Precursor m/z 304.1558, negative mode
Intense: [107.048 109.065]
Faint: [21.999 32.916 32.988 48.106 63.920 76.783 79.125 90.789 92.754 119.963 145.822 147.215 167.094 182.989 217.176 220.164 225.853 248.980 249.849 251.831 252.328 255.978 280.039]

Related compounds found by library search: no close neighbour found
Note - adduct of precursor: [M-H]-
Based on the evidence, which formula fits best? C17H23NO4
Label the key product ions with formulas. 109.065 C7H9O-
SMILES: O=C(C1CC2OC1C1CC21)N1CC2CCCCC2(C(=O)O)C1
MS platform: Bruker timsTOF Pro 2
Which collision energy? 60 eV
Collision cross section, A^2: 189.6
